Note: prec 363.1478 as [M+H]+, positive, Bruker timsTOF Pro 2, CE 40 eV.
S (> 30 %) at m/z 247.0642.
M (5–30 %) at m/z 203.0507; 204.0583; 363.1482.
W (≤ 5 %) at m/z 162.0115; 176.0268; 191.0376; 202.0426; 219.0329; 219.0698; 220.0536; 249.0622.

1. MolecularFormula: C19H23ClN2O3
2. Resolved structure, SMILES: O=C(NC(C)(CCO)COC)c1cc(C2CC2)nc2ccc(Cl)cc12
